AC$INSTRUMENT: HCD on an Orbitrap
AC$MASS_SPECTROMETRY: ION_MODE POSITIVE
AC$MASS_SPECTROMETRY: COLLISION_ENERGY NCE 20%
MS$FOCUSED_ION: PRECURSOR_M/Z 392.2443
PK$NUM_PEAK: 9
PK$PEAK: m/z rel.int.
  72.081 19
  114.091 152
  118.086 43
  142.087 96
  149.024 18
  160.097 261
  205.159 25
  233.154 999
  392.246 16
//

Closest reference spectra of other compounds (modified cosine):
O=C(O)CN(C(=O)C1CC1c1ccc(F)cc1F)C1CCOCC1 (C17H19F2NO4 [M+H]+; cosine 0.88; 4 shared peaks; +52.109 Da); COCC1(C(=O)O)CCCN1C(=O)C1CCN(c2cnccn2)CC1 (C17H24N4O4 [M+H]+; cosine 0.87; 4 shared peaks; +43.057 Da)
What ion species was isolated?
[M+H]+
Composition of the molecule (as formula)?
C22H33NO5
Biosynthetic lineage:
Terpenoids > Sesquiterpenoids
Report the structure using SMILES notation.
CC(=O)NC(C(=O)OC1CCC(C)(C)C2CCC3=C(COC3=O)C12C)C(C)C
Substance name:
Purpuride
Which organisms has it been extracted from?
Penicillium purpurogenum
